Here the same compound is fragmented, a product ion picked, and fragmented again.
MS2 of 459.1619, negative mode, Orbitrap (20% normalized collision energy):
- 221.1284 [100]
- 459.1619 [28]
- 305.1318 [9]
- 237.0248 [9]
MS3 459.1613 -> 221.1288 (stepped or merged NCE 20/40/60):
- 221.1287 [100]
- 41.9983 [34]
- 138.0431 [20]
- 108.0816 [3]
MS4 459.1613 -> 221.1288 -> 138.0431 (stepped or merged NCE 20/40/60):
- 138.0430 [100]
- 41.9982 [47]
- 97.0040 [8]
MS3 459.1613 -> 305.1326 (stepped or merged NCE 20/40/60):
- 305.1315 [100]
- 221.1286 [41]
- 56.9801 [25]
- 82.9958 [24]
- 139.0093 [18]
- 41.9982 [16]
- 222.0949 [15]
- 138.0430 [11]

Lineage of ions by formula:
C23H28ClN4O2S- -(C11H11ClN2S)-> C12H17N2O2- -(C6H11)-> C6H6N2O2-
C23H28ClN4O2S- -(C7H7ClN2)-> C16H21N2O2S-
{"adduct": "[M-H]-", "formula": "C23H29ClN4O2S", "smiles": "N(C(=O)C(CC1CCCC1)NC(=O)c1ccc(CNc2cc(Cl)cnc2C)s1)C1CC1"}
